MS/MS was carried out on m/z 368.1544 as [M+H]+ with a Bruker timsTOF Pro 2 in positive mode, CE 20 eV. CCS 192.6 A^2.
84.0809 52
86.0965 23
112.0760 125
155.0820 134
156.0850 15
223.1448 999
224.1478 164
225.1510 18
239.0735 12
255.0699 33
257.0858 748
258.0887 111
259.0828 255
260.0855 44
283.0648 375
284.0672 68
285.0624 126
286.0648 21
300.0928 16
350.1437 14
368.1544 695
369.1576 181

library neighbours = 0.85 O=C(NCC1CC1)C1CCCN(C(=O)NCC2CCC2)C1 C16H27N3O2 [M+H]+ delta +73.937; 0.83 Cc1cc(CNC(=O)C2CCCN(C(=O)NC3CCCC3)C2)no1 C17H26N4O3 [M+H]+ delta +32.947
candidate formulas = C15H26FNO6S (+1.7 ppm), C18H23ClFN3O2 (+2.3 ppm), C17H31Cl2NOS (-8.8 ppm); 73 CHNOPSFCl formulas within 10 ppm
formula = C18H23ClFN3O2
precursor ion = C18H24ClFN3O2+
diagnostic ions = 84.0809 = tetrahydropyridinium (piperidine type)
smiles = O=C(Nc1ccc(F)c(Cl)c1)C1CCCN(C(=O)NC2CCCC2)C1
